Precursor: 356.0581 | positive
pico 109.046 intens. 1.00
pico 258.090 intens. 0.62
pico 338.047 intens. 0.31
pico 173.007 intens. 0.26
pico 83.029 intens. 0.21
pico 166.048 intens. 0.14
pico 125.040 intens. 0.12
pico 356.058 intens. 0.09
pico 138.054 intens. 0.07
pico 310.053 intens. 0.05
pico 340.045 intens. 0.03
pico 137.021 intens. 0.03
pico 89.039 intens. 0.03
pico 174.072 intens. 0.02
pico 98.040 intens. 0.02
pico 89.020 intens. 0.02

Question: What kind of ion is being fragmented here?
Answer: [M+H]+
Question: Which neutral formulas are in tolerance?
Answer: C8H17ClF2N3O6P (-0.9 ppm), C13H13F4NO4S (+1.9 ppm), C8H12Cl2FN9O2 (+9.3 ppm); 123 CHNOPSFCl formulas within 10 ppm
Question: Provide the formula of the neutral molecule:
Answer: C13H13F4NO4S
Question: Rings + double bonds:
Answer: 6
Question: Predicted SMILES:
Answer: Cc1cccc(S(=O)(=O)N2CC(C(=O)O)C(C(F)(F)F)C2)c1F
Question: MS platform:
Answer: Bruker timsTOF Pro 2
Question: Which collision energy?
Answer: 20/40/60 eV combined
Question: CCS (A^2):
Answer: 163.1
